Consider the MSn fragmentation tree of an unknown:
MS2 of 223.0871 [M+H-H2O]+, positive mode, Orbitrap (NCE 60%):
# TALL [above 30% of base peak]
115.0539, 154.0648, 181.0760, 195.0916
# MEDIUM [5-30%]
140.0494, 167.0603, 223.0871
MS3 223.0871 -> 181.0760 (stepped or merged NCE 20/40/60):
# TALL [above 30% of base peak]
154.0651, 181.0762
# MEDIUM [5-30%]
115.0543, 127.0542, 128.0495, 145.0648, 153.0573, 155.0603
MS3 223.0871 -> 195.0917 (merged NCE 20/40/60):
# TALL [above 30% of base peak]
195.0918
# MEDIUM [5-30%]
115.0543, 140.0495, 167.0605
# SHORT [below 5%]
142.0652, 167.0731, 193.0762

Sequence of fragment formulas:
C14H11N2O+ -(C2H2O)-> C12H9N2+
C14H11N2O+ -(CO)-> C13H11N2+
Based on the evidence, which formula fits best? C14H12N2O2
What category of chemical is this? Harmala alkaloids
Canonical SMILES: O=C(O)CCc1nccc2c1[nH]c1ccccc12
Name: 3-(9H-pyrido(3,4-b)indol-1-yl)propanoic acid
